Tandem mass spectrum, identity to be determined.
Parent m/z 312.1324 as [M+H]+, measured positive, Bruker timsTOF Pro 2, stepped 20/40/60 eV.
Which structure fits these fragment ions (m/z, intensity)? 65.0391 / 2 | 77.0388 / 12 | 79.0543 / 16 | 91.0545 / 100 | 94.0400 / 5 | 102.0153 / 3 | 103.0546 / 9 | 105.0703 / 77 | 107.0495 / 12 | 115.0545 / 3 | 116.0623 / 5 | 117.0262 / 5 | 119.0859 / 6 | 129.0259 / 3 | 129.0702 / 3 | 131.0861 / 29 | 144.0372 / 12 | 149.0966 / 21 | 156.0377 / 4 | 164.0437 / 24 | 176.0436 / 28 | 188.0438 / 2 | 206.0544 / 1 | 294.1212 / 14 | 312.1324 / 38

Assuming [M+H]+, subtracting the adduct gives 312.1324 - 1.0073 = 311.1251 Da for the neutral.
36 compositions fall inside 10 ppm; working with C15H16F3N3O (+1.9 ppm; RDBE 8).
With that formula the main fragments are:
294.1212 C15H15F3N3+, loss of water (H2O)
176.0436 C6H5F3N3+, loss of C9H12O
164.0437 C5H5F3N3+, loss of C10H12O
149.0966 C10H13O+, loss of C5H4F3N3
144.0372 C5H4F2N3+, loss of C10H13FO
105.0703 C8H9+, loss of C7H8F3N3O
91.0545 C7H7+, loss of C8H10F3N3O; benzyl/tropylium
79.0543 C6H7+, loss of C9H10F3N3O
77.0388 C6H5+, loss of C9H12F3N3O; phenyl
Fragments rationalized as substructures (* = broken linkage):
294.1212 *CC(Nc1nccc(C(F)(F)F)n1)C(C)c1ccccc1
176.0436 *C(*)Nc1nccc(C(F)(F)F)n1
164.0437 *Nc1nccc(C(F)(F)F)n1
149.0966 *C(CO)C(C)c1ccccc1
Final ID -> CC(c1ccccc1)C(CO)Nc1nccc(C(F)(F)F)n1 | C15H16F3N3O
